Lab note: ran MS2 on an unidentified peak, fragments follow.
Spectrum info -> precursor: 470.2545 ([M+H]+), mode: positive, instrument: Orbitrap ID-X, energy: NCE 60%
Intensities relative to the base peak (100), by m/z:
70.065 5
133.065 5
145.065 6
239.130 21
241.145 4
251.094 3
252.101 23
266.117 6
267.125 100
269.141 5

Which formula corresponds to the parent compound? C28H31N5O2. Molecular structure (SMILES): CC1(C)C(=O)N(C2CCc3c(O)cccc32)c2nc(Nc3cccc(CN4CCCC4)c3)ncc21.
